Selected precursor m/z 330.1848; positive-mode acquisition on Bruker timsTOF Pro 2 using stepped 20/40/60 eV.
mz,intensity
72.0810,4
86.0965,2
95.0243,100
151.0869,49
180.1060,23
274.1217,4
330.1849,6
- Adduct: [M+H]+
- Which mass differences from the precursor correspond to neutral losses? C4H8 (butene) to 274.1217
- Which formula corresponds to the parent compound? C15H27N3O3S
- What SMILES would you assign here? CCN(C(=O)c1cnn(C(C)(C)C)c1)C(C)CS(=O)(=O)CC
